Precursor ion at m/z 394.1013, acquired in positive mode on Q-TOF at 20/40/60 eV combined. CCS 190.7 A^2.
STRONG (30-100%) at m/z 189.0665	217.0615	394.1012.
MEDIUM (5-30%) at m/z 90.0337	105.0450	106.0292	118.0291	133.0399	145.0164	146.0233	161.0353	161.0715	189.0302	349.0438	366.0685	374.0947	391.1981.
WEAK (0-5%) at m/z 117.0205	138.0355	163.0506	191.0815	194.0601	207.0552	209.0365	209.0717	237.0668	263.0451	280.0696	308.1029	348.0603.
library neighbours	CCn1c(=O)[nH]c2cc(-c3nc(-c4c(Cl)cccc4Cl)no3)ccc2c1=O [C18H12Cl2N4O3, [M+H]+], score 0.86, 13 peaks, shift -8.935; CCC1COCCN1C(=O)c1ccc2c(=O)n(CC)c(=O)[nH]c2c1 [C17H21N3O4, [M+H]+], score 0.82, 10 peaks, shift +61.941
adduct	[M+H]+
formula	C18H14F3N3O4
neutral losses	C2H4 (ethylene) to 366.0685
smiles	CCn1c(=O)[nH]c2cc(C(=O)Nc3ccccc3OC(F)(F)F)ccc2c1=O
name	3-ethyl-2,4-dioxo-N-[2-(trifluoromethoxy)phenyl]-1,2,3,4-tetrahydroquinazoline-7-carboxamide
